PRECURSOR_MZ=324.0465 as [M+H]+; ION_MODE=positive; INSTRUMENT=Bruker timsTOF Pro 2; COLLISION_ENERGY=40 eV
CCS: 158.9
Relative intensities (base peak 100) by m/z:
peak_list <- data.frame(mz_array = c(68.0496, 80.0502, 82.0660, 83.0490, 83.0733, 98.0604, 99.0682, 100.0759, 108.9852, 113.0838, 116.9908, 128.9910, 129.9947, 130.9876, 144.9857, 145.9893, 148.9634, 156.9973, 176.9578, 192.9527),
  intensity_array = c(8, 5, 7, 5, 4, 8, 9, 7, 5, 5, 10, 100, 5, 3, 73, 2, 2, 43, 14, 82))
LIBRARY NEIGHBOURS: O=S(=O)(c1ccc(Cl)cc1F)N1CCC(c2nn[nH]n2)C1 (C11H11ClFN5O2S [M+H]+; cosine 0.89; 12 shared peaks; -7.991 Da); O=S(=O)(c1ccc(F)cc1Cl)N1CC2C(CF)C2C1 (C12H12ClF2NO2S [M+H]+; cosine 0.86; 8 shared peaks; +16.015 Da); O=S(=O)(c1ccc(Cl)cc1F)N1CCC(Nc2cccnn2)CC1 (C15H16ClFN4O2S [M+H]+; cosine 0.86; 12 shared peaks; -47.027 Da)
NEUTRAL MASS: 323.0394
FORMULA: C12H15ClFNO4S
SMILES: c1c(F)ccc(S(=O)(=O)N2CC(OC)CC2CO)c1Cl
